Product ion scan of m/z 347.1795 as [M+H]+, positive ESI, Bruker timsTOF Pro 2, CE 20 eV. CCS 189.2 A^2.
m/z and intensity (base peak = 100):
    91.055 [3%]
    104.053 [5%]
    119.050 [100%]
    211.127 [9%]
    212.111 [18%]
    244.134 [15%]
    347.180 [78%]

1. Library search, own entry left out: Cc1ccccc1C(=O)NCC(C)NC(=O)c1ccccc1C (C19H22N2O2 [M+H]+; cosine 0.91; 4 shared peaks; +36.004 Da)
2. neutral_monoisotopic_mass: 346.1715
3. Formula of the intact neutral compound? C19H26N2O2S
4. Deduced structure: Cc1ccc(C(=O)NC2CCC(C(=O)N3CCSCC3)CC2)cc1
